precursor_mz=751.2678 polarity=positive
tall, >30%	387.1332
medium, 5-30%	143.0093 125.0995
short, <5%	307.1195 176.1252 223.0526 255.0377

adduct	[2M+Na]+
neutral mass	364.1399
formula	C19H19F3N2O2
name	2-(4-{[4-(trifluoromethyl)phenyl]methyl}piperazine-1-carbonyl)phenol
smiles	O=C(c1ccccc1O)N1CCN(Cc2ccc(C(F)(F)F)cc2)CC1
instrument	Bruker timsTOF Pro 2
collision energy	stepped 20/40/60 eV
ccs	273.9
